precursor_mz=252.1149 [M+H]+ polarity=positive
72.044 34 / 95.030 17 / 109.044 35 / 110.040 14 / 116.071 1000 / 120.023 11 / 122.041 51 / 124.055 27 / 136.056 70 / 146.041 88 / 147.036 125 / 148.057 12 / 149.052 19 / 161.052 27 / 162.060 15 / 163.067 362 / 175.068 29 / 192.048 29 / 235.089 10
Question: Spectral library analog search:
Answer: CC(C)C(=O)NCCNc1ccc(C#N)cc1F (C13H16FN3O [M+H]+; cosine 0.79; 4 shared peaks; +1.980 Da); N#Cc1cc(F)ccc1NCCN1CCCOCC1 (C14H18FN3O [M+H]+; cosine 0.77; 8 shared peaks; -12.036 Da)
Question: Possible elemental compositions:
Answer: C9H15F2N3O3 (-2.1 ppm), C12H14FN3O2 (+2.5 ppm), C15H13N3O (+7.0 ppm), C7H14F5N3O (+7.6 ppm); 11 CHNOPSFCl formulas within 10 ppm
Question: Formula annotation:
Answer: C12H14FN3O2
Question: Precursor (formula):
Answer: C12H15FN3O2+
Question: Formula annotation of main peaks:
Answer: 163.067 C9H8FN2+, 147.036 C8H4FN2+, 146.041 C9H5FN+, 136.056 C8H7FN+, 122.041 C7H5FN+, 116.071 C5H10NO2+, 109.044 C7H6F+, 72.044 C3H6NO+
Question: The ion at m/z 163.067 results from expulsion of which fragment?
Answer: C3H7NO2
Question: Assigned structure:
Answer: COCC(=O)NCCNc1cccc(F)c1C#N
Question: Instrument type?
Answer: Bruker timsTOF Pro 2
Question: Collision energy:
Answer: 40 eV
Question: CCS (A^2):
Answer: 153.8
